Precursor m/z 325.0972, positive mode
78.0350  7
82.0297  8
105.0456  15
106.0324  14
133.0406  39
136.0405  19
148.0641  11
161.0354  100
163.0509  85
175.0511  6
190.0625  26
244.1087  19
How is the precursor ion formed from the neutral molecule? [M+H]+
Which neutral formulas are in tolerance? C13H22ClFN2S2 (+0.7 ppm), C13H16N4O4S (+2.2 ppm), C20H17ClO2 (-5.5 ppm), C13H17ClN6S (-7.6 ppm), C17H8N8 (+8.4 ppm); 74 CHNOPSFCl formulas within 10 ppm
Elemental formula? C13H16N4O4S
Ion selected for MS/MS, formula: C13H17N4O4S+
Main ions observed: 244.1087 C13H14N3O2+; 190.0625 C9H8N3O2+; 163.0509 C8H7N2O2+; 161.0354 C8H5N2O2+; 133.0406 C7H5N2O+; 106.0324 C3H8NOS+; 105.0456 C6H5N2+; 82.0297 C4H4NO+
Groups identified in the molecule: amide; sulfonamide; pyridine; piperidine
Compound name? 1-{3-methyl-[1,2]oxazolo[5,4-b]pyridine-5-carbonyl}piperidine-3-sulfonamide
Top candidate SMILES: Cc1noc2ncc(C(=O)N3CCCC(S(N)(=O)=O)C3)cc12
MS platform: Bruker timsTOF Pro 2
Which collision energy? 40 eV
CCS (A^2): 170.6
